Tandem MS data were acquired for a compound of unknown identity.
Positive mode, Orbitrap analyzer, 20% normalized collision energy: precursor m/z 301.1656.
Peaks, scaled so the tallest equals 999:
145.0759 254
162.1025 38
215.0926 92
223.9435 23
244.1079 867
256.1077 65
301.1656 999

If [M+H]+ is correct, the neutral compound is 301.1656 - 1.0073 = 300.1583 Da.
There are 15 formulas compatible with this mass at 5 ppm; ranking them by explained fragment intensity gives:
C16H20N4O2 -1.0 ppm, 98%
C8H22ClFN8O -2.0 ppm, 79%
C9H17FN10O +4.1 ppm, 29%
C9H20N10S -3.3 ppm, 22%
C11H21ClN8 +1.8 ppm, 10%
Of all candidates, C16H20N4O2 explains the product ions best (-1.0 ppm, RDBE 9).
Diagnostic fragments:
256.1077 C14H14N3O2+, loss of dimethylamine or ethylamine (C2H7N)
244.1079 C13H14N3O2+, loss of C3H7N
162.1025 C9H12N3+, loss of C7H9NO2
145.0759 C9H9N2+, loss of C7H12N2O2
We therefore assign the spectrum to CCN1CC(C(=O)NCc2nc3ccccc3n2C)CC1=O, a compound of formula C16H20N4O2.
